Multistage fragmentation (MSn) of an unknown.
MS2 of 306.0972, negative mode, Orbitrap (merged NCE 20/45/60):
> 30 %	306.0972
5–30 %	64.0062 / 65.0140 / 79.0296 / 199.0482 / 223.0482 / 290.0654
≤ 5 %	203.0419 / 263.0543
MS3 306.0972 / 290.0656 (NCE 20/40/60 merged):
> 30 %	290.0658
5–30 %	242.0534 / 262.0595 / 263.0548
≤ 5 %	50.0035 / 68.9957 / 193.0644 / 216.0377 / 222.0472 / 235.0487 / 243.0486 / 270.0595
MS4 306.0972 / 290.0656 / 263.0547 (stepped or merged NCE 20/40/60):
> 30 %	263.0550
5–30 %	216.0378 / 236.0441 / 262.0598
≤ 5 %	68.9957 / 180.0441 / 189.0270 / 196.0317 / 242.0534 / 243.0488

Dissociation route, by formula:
C14H11F3N5-, minus CH4 gives C13H7F3N5-, minus CHN gives C12H6F3N4-
Question: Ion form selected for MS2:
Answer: [M-H]-
Question: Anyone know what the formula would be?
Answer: C14H12F3N5
Question: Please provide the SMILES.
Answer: Cn1ncc2c(Nc3cccc(CC(F)(F)F)c3)ncnc21
